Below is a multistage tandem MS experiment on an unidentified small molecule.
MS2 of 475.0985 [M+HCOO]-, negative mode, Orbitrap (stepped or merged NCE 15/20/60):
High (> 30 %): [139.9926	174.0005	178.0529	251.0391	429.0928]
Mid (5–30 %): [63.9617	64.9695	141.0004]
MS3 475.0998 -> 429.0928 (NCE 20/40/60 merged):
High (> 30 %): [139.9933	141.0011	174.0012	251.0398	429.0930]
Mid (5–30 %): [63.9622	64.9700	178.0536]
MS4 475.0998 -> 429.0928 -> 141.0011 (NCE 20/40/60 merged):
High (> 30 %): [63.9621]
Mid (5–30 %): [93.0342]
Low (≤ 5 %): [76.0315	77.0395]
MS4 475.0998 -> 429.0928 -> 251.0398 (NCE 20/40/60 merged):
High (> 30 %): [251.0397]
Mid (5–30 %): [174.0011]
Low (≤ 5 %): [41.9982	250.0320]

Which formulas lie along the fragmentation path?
C22H23N2O6S2- -(CH2O2)-> C21H21N2O4S2- -(C15H16N2O2S)-> C6H5O2S-
C22H23N2O6S2- -(CH2O2)-> C21H21N2O4S2- -(C9H10N2S)-> C12H11O4S-
Question: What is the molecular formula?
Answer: C21H22N2O4S2
Question: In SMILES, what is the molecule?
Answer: CN(CC1CCCO1)S(=O)(=O)c1ccc(C(=O)Nc2ccc3sccc3c2)cc1
